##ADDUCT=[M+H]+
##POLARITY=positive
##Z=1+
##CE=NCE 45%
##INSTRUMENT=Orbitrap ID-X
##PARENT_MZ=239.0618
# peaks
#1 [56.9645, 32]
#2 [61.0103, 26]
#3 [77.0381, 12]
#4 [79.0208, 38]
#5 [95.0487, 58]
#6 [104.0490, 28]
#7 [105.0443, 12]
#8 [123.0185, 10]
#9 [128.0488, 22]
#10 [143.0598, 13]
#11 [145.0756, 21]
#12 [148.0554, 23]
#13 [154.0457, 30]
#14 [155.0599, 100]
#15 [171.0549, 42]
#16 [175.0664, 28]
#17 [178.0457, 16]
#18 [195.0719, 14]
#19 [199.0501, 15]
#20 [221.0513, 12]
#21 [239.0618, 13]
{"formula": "C11H8F2N2O2", "smiles": "O=C(O)c1cnn(-c2ccccc2)c1C(F)F"}
